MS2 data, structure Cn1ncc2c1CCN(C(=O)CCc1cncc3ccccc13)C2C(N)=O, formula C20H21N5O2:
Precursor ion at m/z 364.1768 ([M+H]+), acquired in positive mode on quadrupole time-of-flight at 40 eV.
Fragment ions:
109.077 (2, C6H9N2+), 136.088 (100, C7H10N3+), 142.066 (15, C10H8N+), 156.081 (5, C11H10N+), 181.109 (4, C8H13N4O+), 184.077 (8, C12H10NO+)
Collision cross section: 186.7
